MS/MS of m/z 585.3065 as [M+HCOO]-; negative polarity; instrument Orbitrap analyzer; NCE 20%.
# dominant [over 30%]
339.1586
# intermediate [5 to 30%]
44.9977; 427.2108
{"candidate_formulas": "C26H37FN10O2 (-0.4 ppm), C26H45FN6OS2 (+0.5 ppm), C32H44O7 (-0.8 ppm), C23H38F2N10O3 (-2.5 ppm); 101 CHNOPSFCl formulas within 5 ppm", "formula": "C32H44O7", "rdbe": "11", "class": "Pregnane steroids", "name": "Ciclesonide", "smiles": "CC(C)C(=O)OCC(=O)C12OC(C3CCCCC3)OC1CC1C3CCC4=CC(=O)C=CC4(C)C3C(O)CC12C"}
